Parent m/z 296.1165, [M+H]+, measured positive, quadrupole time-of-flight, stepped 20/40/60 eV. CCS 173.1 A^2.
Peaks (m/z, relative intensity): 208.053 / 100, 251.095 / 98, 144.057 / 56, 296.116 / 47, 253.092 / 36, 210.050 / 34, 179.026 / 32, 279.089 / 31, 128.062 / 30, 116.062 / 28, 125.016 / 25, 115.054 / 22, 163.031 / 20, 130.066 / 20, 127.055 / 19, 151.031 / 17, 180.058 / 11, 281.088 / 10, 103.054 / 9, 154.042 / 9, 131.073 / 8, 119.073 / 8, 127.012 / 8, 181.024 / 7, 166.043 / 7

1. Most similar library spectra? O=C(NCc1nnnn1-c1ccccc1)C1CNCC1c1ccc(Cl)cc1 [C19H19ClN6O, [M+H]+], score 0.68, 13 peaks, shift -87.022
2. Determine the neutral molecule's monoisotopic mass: 295.1088
3. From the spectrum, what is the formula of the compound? C14H18ClN3O2
4. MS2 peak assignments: 279.089 C14H16ClN2O2+, 251.095 C13H16ClN2O+, 208.053 C11H11ClNO+, 179.026 C10H8ClO+, 128.062 C10H8+
5. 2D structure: CC(NC(=O)C1CNCC1c1ccc(Cl)cc1)C(N)=O
